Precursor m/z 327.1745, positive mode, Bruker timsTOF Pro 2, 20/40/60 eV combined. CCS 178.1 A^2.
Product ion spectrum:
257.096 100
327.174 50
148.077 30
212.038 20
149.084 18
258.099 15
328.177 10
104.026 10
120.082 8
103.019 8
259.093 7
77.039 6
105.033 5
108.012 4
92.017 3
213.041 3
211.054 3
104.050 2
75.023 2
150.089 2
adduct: [M+H]+
neutral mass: 326.1664
formula: C16H26N2O3S
fragments: 257.096 C11H17N2O3S+; 212.038 C9H10NO3S+; 149.084 C9H11NO+; 148.077 C9H10NO+; 104.026 C7H4O+
diagnostic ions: 105.033 = benzoyl, 77.039 = phenyl
groups: amide, sulfonamide, benzene ring
smiles: CCN(C(=O)c1ccc(S(=O)(=O)N(C)C)cc1)C(C)C(C)C
